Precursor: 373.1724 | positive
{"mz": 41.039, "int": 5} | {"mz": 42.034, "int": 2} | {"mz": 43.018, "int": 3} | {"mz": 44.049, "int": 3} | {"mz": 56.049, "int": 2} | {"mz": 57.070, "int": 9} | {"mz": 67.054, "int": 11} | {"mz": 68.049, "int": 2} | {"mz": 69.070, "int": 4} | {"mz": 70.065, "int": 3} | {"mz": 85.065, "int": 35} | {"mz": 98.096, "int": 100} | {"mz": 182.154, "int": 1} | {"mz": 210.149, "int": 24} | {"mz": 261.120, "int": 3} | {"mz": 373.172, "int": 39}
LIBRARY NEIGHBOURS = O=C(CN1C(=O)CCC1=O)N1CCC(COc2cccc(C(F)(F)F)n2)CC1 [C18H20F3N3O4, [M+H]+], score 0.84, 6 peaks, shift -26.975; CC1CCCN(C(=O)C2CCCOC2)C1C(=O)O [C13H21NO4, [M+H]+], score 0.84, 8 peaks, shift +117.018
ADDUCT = [M+H]+
CANDIDATE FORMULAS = C12H24F3N6O2P (+0.2 ppm), C22H26FO2P (-0.9 ppm), C16H34ClO3PS (-1.0 ppm), C18H23F3N2O3 (-2.6 ppm), C11H23F3N8OS (-4.4 ppm); 41 CHNOPSFCl formulas within 5 ppm
FORMULA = C18H23F3N2O3
DIAGNOSTIC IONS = 57.070 = butyl cation
GROUPS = amide, pyridine, piperidine, trifluoromethyl
SMILES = FC(F)(F)c1cccc(OCC2CCN(C(=O)C3CCCCO3)CC2)n1
INSTRUMENT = Orbitrap ID-X, MSn scans merged into one pseudo-MS2
COLLISION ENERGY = stepped or merged NCE 20/30/40/60
